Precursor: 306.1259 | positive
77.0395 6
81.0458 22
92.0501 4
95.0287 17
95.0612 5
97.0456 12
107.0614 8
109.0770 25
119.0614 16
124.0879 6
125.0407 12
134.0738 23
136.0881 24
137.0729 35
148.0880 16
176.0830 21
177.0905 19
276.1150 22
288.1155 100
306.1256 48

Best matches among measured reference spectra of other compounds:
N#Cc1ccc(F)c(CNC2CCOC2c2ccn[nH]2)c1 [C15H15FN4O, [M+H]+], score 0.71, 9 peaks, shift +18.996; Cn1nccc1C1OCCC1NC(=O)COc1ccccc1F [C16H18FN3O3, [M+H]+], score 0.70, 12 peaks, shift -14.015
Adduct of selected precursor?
[M+H]+
Which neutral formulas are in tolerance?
C15H16FN3O3 (+3.5 ppm), C15H19N3O2S (-3.8 ppm), C13H13F2N7 (-4.7 ppm), C15H16F5N (-5.5 ppm); 41 CHNOPSFCl formulas within 10 ppm
Best-fit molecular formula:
C15H16FN3O3
Ion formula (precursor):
C15H17FN3O3+
Label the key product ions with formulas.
288.1155 C15H15FN3O2+; 276.1150 C14H15FN3O2+; 125.0407 C7H6FO+; 97.0456 C6H6F+; 95.0287 C6H4F+
Q: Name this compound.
2-(2-fluorophenoxy)-N-[(2S,3S)-2-(1H-pyrazol-5-yl)oxolan-3-yl]acetamide
Annotated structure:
O=C(COc1ccccc1F)NC1CCOC1c1ccn[nH]1
Which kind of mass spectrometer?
Bruker timsTOF Pro 2
Energy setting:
20/40/60 eV combined
CCS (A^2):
169.9
